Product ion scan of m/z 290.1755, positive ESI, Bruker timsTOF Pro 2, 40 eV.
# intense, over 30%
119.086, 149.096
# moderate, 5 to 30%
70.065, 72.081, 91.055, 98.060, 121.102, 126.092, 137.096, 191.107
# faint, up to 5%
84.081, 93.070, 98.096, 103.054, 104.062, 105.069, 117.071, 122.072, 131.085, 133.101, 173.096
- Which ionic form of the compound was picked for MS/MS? [M+H-NH3]+
- Top-ranked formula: C17H26N2O3
- Structure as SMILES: Cc1cc(C)c(C)c(OCCC(=O)NCC(C)(C)C(N)=O)c1
